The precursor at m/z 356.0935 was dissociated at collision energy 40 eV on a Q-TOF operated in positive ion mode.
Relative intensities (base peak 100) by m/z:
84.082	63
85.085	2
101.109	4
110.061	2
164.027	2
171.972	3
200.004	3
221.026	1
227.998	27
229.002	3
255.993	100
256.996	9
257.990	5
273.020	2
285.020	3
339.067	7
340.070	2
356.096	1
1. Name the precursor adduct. [M+H]+
2. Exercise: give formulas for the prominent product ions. 255.993 C11H8Cl2NO2+, 227.998 C10H8Cl2NO+, 84.082 C5H10N+
3. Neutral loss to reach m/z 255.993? C5H12N2
4. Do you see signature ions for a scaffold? 84.082 = tetrahydropyridinium (piperidine type)
5. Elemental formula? C16H19Cl2N3O2
6. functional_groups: amide; lactam; primary amine; benzene ring; piperidine; aryl chloride
7. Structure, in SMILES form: NC1CCCN(C(=O)C2CCN(c3cc(Cl)ccc3Cl)C2=O)C1
